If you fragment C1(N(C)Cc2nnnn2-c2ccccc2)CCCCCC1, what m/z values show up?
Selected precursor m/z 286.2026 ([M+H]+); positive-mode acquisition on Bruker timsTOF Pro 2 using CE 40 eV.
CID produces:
97.102, 340 C7H13+
140.144, 1000 C9H18N+
147.067, 70 C7H7N4+
